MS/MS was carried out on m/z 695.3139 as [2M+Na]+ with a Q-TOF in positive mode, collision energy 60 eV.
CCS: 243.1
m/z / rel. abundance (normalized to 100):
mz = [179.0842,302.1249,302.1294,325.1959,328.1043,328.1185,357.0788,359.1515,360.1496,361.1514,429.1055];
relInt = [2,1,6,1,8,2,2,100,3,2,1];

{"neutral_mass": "336.1620", "formula": "C16H24N4O2S", "groups": "amide, urea, piperidine, thiazole", "smiles": "CNC(=O)NCC(=O)N1CCC(c2nc3c(s2)CCCC3)CC1"}
